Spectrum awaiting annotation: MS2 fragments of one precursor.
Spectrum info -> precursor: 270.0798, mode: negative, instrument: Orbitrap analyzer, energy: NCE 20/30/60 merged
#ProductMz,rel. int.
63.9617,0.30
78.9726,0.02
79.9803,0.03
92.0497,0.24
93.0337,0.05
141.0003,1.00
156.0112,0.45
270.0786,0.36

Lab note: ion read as [M-H]-, so M = 270.0798 + 1.0073 = 271.0871 Da.
We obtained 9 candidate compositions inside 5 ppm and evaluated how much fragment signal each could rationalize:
C13H10FN5O +0.5 ppm, 35%
C12H17NO4S -2.8 ppm, 100%
C10H11F2N5O2 -3.7 ppm, 35%
Alternative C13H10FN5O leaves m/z 141.0003 unexplained; C12H17NO4S annotates it as C6H5O2S-.
Chosen: C12H17NO4S. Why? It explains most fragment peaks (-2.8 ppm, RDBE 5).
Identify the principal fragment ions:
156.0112 C6H6NO2S-, loss of C6H10O2
141.0003 C6H5O2S-, loss of C6H11NO2
93.0337 C6H5O-, loss of C6H11NO3S
92.0497 C6H6N-, loss of C6H10O4S
63.9617 O2S-, loss of C12H16NO2
Substructures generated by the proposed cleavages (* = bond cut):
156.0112 *NS(=O)(=O)c1ccccc1
141.0003 *S(=O)(=O)c1ccccc1
Identified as CC(C)CC(NS(=O)(=O)c1ccccc1)C(=O)O (molecular formula C12H17NO4S).
